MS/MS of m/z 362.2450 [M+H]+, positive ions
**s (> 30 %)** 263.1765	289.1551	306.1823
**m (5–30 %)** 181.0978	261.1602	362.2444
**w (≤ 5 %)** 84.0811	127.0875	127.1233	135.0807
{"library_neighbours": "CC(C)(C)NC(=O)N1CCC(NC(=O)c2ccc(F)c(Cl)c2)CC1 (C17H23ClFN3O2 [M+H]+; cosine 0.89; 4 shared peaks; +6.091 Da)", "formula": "C20H31N3O3", "diagnostic_ions": "84.0811 = tetrahydropyridinium (piperidine type)", "groups": "amide, urea, benzene ring, piperidine", "smiles": "Cc1cccc(OC(C)C(=O)NC2CCN(C(=O)NC(C)(C)C)CC2)c1", "instrument": "Bruker timsTOF Pro 2", "collision_energy": "20 eV"}
